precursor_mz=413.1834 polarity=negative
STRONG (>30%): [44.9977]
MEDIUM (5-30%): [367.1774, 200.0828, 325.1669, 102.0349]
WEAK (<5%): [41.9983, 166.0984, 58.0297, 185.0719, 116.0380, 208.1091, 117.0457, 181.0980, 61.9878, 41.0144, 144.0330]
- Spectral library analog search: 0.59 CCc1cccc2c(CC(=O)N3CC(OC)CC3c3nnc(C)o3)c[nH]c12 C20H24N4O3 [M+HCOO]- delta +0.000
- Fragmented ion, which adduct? [M+HCOO]-
- State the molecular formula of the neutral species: C20H24N4O3
- Assign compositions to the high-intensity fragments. 367.1774 C20H23N4O3-; 325.1669 C18H21N4O2-; 200.0828 C11H10N3O-; 102.0349 C7H4N-; 41.9983 CNO-
- Total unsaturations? 11
- Structure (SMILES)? CC(=O)NC(c1nc(-c2ccc(C(=O)NC3CC3)cc2)no1)C1CCCC1
- What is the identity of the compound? 4-{5-[cyclopentyl(acetamido)methyl]-1,2,4-oxadiazol-3-yl}-N-cyclopropylbenzamide
- Which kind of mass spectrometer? Orbitrap ID-X, MSn scans merged into one pseudo-MS2
- Energy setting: merged NCE 15/20/40/60
